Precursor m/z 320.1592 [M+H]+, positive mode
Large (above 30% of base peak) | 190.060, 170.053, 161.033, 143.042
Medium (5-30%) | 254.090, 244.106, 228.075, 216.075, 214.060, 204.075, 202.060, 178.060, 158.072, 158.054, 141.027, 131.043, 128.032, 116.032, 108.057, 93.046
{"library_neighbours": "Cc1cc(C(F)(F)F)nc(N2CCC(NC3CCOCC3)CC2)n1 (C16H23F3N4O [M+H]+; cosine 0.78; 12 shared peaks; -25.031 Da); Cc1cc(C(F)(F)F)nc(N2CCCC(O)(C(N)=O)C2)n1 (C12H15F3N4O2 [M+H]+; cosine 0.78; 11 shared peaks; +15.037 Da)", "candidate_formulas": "C7H20F3N9S (+1.5 ppm), C14H20F3N3O2 (+3.6 ppm), C19H23ClFN (+5.1 ppm), C15H26ClNO4 (-9.8 ppm); 31 CHNOPSFCl formulas within 10 ppm", "formula": "C14H20F3N3O2", "groups": "methoxy; morpholine; pyrimidine; trifluoromethyl", "smiles": "COCC1CN(c2nc(C)cc(C(F)(F)F)n2)CC(C)(C)O1", "name": "6-(methoxymethyl)-2,2-dimethyl-4-[4-methyl-6-(trifluoromethyl)pyrimidin-2-yl]morpholine", "instrument": "Bruker timsTOF Pro 2", "collision_energy": "60 eV", "ccs": "166.9"}
